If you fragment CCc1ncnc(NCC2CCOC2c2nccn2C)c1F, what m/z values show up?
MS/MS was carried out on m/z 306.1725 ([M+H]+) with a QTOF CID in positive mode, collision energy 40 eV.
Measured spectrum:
M/Z: 165.103, 154.078, 153.103, 147.093, 139.055, 135.093, 134.085, 133.077, 125.052, 123.092, 122.085, 121.077, 120.069, 107.061, 95.061
Int.: 0.11, 0.75, 1.00, 0.06, 0.02, 0.37, 0.07, 0.06, 0.03, 0.31, 0.21, 0.04, 0.04, 0.07, 0.05
ion: C9H13N2O+, C7H9FN3+, C8H13N2O+, -, -, -, -, -, C6H6FN2+, -, -, -, -, -, -
CCS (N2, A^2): 169.4
